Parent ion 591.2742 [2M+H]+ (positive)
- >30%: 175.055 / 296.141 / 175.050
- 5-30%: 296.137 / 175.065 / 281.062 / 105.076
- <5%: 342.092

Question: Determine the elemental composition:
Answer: C17H17N3O2
Question: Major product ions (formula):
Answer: 296.141 C17H18N3O2+; 175.050 C9H7N2O2+
Question: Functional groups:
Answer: amide; nitrile; benzene ring; pyridine
Question: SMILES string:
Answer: Cc1cccc(CNC(=O)Cn2ccc(C)c(C#N)c2=O)c1
Question: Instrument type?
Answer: Bruker timsTOF Pro 2
Question: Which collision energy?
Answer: 20 eV
